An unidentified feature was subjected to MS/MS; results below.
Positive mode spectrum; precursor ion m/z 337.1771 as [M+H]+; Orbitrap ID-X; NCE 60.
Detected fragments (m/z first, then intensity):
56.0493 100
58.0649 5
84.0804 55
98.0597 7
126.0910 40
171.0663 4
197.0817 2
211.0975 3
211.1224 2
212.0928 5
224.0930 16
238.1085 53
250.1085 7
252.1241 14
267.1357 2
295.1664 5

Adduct [M+H]+ -> M = 337.1771 - 1.0073 = 336.1698 Da
We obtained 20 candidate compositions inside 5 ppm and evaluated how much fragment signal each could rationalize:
C18H20N6O -0.1 ppm, 100%
C14H25FN2O6 +0.5 ppm, 100%
C10H24N8O3S +1.8 ppm, 99%
Equal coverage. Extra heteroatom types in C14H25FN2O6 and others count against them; C18H20N6O stands (-0.1 ppm, RDBE 12).
Given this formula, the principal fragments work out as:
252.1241 C14H14N5+, loss of C4H7NO
238.1085 C13H12N5+, loss of C5H9NO
224.0930 C12H10N5+, loss of C6H11NO
126.0910 C7H12NO+, loss of C11H9N5
98.0597 C5H8NO+, loss of C13H13N5
84.0804 C5H10N+, loss of C13H11N5O
56.0493 C3H6N+, loss of C15H15N5O
Correct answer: CC(=O)N1CCCN(c2cc(-c3ccccc3)nc3ncnn23)CC1 with formula C18H20N6O
